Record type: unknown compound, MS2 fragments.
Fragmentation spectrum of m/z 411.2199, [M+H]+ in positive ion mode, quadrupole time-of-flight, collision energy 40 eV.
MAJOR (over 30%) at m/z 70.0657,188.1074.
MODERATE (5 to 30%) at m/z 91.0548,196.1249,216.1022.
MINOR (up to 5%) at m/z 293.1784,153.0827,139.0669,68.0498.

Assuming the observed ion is [M+H]+, M is 411.2199 - 1.0073 = 410.2126 Da.
The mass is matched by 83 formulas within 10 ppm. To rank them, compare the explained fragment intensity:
C18H30F4N4S -0.3 ppm, 100%
C16H27FN10S +0.3 ppm, 100%
C24H31N2O2P +0.8 ppm, 100%
C23H27FN4O2 +2.0 ppm, 100%
C23H27FN4O2 or C18H30F4N4S? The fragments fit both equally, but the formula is C23H27FN4O2 (+2.0 ppm, RDBE 12).
My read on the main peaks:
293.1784 C15H22FN4O+, loss of C8H6O
216.1022 C13H14NO2+, loss of C10H14FN3
196.1249 C10H15FN3+, loss of C13H13NO2
188.1074 C12H14NO+, loss of C11H14FN3O
91.0548 C7H7+, loss of C16H21FN4O2; benzyl/tropylium
70.0657 C4H8N+, loss of C19H20FN3O2; pyrrolinium (proline/pyrrolidine immonium)
For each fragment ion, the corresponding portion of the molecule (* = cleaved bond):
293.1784 *N1CCCC1C(=O)N1CCCN(c2ncccc2F)CC1
216.1022 *C(=O)C1CCCN1C(=O)Cc1ccccc1
196.1249 *N1CCCN(c2ncccc2F)CC1
188.1074 *C1CCCN1C(=O)Cc1ccccc1
The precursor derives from 1-{2-[4-(3-fluoropyridin-2-yl)-1,4-diazepane-1-carbonyl]pyrrolidin-1-yl}-2-phenylethan-1-one (C23H27FN4O2), SMILES O=C(C1CCCN1C(=O)Cc1ccccc1)N1CCCN(c2ncccc2F)CC1.
